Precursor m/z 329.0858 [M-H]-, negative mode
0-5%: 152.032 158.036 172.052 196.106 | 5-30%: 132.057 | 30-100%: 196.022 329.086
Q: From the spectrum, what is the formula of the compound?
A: C16H12F2N4O2
Q: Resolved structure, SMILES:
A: O=C(CNC(=O)c1cc(F)cc(F)c1)Nc1nc2ccccc2[nH]1
Q: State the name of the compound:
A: N-(1H-1,3-benzodiazol-2-yl)-2-[(3,5-difluorophenyl)formamido]acetamide
Q: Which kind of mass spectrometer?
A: Bruker timsTOF Pro 2
Q: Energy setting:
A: 20 eV
Q: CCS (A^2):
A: 176.8
